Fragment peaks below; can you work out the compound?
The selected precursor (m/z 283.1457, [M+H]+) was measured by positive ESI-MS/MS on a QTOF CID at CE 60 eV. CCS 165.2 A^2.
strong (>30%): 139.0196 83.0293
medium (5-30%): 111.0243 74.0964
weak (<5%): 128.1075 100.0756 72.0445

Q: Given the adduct [M+H]+, what is the neutral mass? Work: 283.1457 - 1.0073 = 282.1384 Da.
Tolerance 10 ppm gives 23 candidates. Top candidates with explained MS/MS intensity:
C7H19FN8OS -0.8 ppm, 86%
C14H19FN2O3 +1.6 ppm, 100%
C14H22N2O2S -6.3 ppm, 86%
The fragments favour C14H19FN2O3 (+1.6 ppm; RDBE 6).
The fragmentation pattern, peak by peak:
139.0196 C7H4FO2+, loss of C7H16N2O
111.0243 C6H4FO+, loss of C8H16N2O2
100.0756 C5H10NO+, loss of C9H10FNO2
83.0293 C5H4F+, loss of C9H16N2O3
74.0964 C4H12N+, loss of C10H8FNO3
Product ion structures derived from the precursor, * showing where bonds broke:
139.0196 *C(=O)c1ccc(F)cc1O
111.0243 *c1ccc(F)cc1O
100.0756 *C(=O)N(CC)CC
74.0964 *N(CC)CC
It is N,N-diethyl-3-[(4-fluoro-2-hydroxyphenyl)formamido]propanamide, C14H19FN2O3; SMILES string C(CC(=O)N(CC)CC)NC(=O)c1ccc(F)cc1O.
